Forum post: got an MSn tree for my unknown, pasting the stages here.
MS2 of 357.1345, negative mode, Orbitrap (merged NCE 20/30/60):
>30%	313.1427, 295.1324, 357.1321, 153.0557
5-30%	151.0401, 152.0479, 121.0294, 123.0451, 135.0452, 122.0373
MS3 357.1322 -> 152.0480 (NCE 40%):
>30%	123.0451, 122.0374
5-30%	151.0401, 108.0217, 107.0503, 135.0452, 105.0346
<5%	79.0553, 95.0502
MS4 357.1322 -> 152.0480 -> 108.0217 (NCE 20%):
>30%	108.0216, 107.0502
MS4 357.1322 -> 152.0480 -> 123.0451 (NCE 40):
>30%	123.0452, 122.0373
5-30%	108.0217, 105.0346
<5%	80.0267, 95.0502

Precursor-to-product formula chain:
C20H21O6- -(C12H13O3)-> C8H8O3- -(C2H4O)-> C6H4O2-
C20H21O6- -(C12H13O3)-> C8H8O3- -(CHO)-> C7H7O2-
- Precursor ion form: [M-H]-
- Molecular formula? C20H22O6
- Chemical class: Benzenoids > Benzene and substituted derivatives > Diphenylethers
- Can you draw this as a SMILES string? CC(C)=CCc1ccc(Oc2c(O)cc(C)cc2CO)c(C(=O)O)c1O
- Best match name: 2-Hydroxy-6-[2-hydroxy-6-(hydroxymethyl)-4-methyl-phenoxy]-3-(3-methylbut-2-enyl)benzoic acid
- Found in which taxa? Trichoderma harzianum, Talaromyces pinophilus
